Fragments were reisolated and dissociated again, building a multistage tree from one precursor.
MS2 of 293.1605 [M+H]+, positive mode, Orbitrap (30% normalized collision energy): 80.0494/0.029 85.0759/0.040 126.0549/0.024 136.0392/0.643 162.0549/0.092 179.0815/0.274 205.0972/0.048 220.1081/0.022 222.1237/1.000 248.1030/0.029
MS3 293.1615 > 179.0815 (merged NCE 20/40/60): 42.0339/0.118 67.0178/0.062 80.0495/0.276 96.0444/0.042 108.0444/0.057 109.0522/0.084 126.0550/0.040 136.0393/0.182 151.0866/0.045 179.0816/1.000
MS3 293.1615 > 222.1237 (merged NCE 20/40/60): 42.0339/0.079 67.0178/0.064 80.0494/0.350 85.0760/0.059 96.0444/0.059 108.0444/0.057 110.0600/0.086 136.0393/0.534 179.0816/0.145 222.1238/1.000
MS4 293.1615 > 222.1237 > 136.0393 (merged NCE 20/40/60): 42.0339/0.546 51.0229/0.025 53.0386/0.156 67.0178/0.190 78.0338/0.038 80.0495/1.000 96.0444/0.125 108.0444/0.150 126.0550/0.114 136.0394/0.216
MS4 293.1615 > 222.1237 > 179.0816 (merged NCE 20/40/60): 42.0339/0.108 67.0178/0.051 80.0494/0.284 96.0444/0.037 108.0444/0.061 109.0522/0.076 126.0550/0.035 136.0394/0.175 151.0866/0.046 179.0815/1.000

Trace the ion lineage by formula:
C14H21N4O3+ -(C5H10N2O)-> C9H11N2O2+
C14H21N4O3+ -(C3H5NO)-> C11H16N3O2+ -(C4H10N2)-> C7H6NO2+
C14H21N4O3+ -(C3H5NO)-> C11H16N3O2+ -(C2H5N)-> C9H11N2O2+
{"formula": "C14H20N4O3", "smiles": "CCNC(=O)N1CCN(C(=O)c2ccn(C)c(=O)c2)CC1"}
